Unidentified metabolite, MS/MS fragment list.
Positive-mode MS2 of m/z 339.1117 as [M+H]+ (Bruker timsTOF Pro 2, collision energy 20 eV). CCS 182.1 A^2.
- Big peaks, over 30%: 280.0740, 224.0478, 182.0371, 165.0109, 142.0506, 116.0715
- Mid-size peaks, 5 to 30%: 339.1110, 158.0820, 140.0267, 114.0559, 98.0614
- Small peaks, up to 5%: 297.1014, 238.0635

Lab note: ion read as [M+H]+, so M = 339.1117 - 1.0073 = 338.1044 Da.
How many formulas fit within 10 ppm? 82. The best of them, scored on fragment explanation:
C16H19ClN2O4 +3.2 ppm, 100%
C15H19N2O5P +3.7 ppm, 100%
C13H21F2N2O2PS +4.4 ppm, 100%
Fragments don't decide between C16H19ClN2O4 and C15H19N2O5P here. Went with C16H19ClN2O4 (+3.2 ppm, RDBE 8).
Interpreting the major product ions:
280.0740 C14H15ClNO3+, loss of C2H5NO
224.0478 C11H11ClNO2+, loss of C5H9NO2
182.0371 C9H9ClNO+, loss of C7H11NO3
165.0109 C9H6ClO+, loss of C7H14N2O3
142.0506 C6H8NO3+, loss of C10H12ClNO
140.0267 C7H7ClN+, loss of C9H13NO4
116.0715 C5H10NO2+, loss of C11H10ClNO2
Substructure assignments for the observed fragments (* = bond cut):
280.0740 *C(CC(=O)N1CCC(C(=O)O)C1)c1ccc(Cl)cc1
224.0478 *C(=O)CC(NC(C)=O)c1ccc(Cl)cc1
182.0371 *C(NC(C)=O)c1ccc(Cl)cc1
165.0109 *C(=O)CC(*)c1ccc(Cl)cc1
Identified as CC(=O)NC(CC(=O)N1CCC(C(=O)O)C1)c1ccc(Cl)cc1 (molecular formula C16H19ClN2O4).
